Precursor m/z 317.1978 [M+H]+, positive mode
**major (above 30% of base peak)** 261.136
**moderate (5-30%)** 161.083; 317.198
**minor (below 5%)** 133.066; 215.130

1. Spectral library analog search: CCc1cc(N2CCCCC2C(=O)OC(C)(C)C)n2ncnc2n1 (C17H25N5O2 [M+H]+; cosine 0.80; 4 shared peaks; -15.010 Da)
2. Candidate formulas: C9H26ClFN8O (+1.0 ppm), C17H24N4O2 (+1.9 ppm), C12H24F4N4O (+6.0 ppm); 18 CHNOPSFCl formulas within 10 ppm
3. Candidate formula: C17H24N4O2
4. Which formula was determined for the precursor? C17H25N4O2+
5. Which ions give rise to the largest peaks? 261.136 C13H17N4O2+; 161.083 C8H9N4+
6. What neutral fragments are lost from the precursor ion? C4H8 (butene) to 261.136
7. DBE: 8
8. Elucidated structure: Cn1ncc2c(N3CCC(C(=O)OC(C)(C)C)CC3)ccnc21
9. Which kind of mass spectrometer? Bruker timsTOF Pro 2
10. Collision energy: 20/40/60 eV combined
11. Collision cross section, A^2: 180.5
